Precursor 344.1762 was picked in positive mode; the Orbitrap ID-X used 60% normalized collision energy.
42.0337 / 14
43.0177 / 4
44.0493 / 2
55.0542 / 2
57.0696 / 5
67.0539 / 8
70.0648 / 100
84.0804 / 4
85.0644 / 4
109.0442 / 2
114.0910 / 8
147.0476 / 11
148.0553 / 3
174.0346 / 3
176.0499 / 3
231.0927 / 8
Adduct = [M+H]+
Neutral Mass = 343.1696
Formula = C19H22FN3O2
Fragments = 231.0927 C13H12FN2O+; 147.0476 C9H6FN+; 114.0910 C6H12NO+; 70.0648 C4H8N+; 67.0539 C5H7+; 57.0696 C4H9+; 43.0177 C2H3O+; 42.0337 C2H4N+
Smiles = O=C(NCC1CCN1C1CCOCC1)c1cc(F)c2ncccc2c1
